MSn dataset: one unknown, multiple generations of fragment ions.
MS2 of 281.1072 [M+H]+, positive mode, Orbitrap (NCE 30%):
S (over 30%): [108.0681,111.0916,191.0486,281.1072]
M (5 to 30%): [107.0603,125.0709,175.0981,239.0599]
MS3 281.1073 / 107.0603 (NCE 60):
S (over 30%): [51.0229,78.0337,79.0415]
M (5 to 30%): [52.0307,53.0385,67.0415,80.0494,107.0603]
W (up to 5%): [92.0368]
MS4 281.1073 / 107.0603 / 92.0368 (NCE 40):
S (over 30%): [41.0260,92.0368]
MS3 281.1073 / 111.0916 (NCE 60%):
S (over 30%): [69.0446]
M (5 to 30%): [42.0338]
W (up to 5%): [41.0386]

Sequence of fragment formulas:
C12H17N4O2S+, minus C6H10N2O2S gives C6H7N2+, minus CH3 gives C5H4N2+
C12H17N4O2S+, minus C6H6N2O2S gives C6H11N2+
State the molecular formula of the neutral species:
C12H16N4O2S
Connectivity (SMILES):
CC(C)n1cnc(S(=O)(=O)N(C)c2cccnc2)c1
